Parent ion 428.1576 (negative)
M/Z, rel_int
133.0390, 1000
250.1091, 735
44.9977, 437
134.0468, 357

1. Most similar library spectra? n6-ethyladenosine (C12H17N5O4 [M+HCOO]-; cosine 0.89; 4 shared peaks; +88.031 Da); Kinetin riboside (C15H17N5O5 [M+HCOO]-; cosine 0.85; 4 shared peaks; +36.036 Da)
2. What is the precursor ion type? [M+HCOO]-
3. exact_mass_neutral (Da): 383.1594
4. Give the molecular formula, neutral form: C19H21N5O4
5. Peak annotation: 134.0468 C5H4N5-, 133.0390 C5H3N5-
6. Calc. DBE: 12
7. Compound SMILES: OCC1OC(n2cnc3c(NC4CCc5ccccc54)ncnc32)C(O)C1O
8. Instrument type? Orbitrap ID-X
9. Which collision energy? 60% (normalized)
